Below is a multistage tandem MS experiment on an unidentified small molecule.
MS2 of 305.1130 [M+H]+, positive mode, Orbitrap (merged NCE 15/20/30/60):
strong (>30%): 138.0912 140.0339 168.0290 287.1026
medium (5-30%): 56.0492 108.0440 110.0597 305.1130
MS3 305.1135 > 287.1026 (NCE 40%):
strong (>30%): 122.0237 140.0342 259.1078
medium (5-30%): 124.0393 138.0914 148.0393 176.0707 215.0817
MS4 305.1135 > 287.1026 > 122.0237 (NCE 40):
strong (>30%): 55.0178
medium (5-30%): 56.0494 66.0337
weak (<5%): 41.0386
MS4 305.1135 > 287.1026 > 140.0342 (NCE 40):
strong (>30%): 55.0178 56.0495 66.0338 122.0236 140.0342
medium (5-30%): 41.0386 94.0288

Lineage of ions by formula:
C15H17N2O5+ -(H2O)-> C15H15N2O4+ -(C9H11NO2)-> C6H4NO2+
C15H17N2O5+ -(H2O)-> C15H15N2O4+ -(C9H9NO)-> C6H6NO3+
What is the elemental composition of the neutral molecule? C15H16N2O5. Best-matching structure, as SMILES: CCOc1ccc(NC(=O)CCc2ocnc2C(=O)O)cc1.
